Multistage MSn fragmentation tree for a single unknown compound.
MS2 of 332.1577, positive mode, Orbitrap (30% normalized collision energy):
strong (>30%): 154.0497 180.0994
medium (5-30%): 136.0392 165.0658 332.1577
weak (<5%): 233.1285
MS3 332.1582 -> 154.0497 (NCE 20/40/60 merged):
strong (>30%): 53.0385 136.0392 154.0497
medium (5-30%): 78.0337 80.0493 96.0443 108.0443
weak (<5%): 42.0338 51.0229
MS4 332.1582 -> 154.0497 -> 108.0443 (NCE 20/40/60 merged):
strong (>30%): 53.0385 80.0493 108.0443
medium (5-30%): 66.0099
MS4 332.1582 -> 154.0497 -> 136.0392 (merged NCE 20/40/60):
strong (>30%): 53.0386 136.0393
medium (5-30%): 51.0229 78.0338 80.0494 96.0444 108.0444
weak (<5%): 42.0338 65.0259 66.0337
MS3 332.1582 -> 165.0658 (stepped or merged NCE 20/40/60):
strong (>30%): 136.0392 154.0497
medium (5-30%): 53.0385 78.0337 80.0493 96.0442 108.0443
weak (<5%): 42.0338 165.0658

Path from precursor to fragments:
C15H21F3N3O2+ -(C7H12F3N)-> C8H9N2O2+
Which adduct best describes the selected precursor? [M+H]+
Deduce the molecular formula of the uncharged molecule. C15H20F3N3O2
Connectivity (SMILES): Cn1cccc(C(=O)NCC2CCN(CC(F)(F)F)CC2)c1=O
